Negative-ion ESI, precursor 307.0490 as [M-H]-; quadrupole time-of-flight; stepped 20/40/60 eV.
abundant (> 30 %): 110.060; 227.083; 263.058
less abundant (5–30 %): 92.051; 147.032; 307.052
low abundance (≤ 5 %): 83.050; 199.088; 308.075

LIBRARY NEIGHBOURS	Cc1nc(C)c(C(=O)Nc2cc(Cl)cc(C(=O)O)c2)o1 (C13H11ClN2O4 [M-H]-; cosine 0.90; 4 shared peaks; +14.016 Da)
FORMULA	C14H13ClN2O4
NEUTRAL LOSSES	CO2 (carbon dioxide) to 263.058
RDBE	9
SMILES	Cc1noc(C)c1CC(=O)Nc1cc(Cl)cc(C(=O)O)c1
